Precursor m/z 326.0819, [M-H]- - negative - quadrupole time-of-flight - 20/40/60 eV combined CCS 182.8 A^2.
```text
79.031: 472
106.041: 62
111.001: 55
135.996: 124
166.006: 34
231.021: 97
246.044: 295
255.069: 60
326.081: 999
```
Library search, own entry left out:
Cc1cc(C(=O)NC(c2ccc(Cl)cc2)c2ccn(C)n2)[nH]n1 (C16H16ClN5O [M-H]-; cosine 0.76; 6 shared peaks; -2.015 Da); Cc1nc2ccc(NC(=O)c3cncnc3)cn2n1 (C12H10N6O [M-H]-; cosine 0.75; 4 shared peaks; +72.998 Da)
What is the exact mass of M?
327.0887
Which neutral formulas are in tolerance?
C16H14ClN5O (+1.5 ppm), C8H12F3N7O4 (-3.4 ppm), C16H16F3NOS (-4.0 ppm), C10H15F2N3O7 (+4.2 ppm), C10H21N3O5S2 (-9.4 ppm); 68 CHNOPSFCl formulas within 10 ppm
Q: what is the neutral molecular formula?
C16H14ClN5O
Annotate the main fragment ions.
246.044 C12H9ClN3O-, 135.996 C7H3ClN-, 79.031 C4H3N2-
SMILES:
n1c(C(NC(=O)c2ccnnc2)c2ccc(Cl)cc2)ccn1C
